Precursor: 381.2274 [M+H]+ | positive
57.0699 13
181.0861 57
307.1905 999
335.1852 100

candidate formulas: C17H28F4N4O (+0.5 ppm), C21H32O6 (+0.6 ppm), C18H24N10 (+4.2 ppm), C19H37FO2S2 (-4.7 ppm); 24 CHNOPSFCl formulas within 5 ppm
formula: C21H32O6
precursor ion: C21H33O6+
fragments: 335.1852 C19H27O5+; 307.1905 C18H27O4+; 181.0861 C10H13O3+
smiles: COc1c(CC(=O)OCC)c(C(=O)CCCCCCC)cc(OC)c1OC
name: Ethyl 2-(2,3,4-trimethoxy-6-(1-octanoyl)phenyl)acetate
instrument: Orbitrap ID-X
collision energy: NCE 20
